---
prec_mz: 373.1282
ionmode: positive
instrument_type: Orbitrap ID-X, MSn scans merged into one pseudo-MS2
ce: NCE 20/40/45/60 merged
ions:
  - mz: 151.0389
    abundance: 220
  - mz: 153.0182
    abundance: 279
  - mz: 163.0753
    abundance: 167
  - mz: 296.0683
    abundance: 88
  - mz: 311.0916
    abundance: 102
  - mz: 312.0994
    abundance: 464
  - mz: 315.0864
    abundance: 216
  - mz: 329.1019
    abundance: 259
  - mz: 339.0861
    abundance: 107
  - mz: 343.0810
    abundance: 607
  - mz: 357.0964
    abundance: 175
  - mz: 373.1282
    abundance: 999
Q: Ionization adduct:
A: [M+H]+
Q: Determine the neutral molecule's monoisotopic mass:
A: 372.1209
Q: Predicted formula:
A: C20H20O7
Q: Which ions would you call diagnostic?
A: 153.0182 = flavonoid A-ring RDA ion (1,3A+)
Q: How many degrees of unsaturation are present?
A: 11
Q: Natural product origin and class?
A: Shikimates and Phenylpropanoids > Flavonoids
Q: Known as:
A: Sinensetin
Q: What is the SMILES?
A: COc1ccc(-c2cc(=O)c3c(OC)c(OC)c(OC)cc3o2)cc1OC
Q: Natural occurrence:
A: Citrus reticulata, Citrus deliciosa, Orthosiphon grandiflorus, Orthosiphon aristatus and others
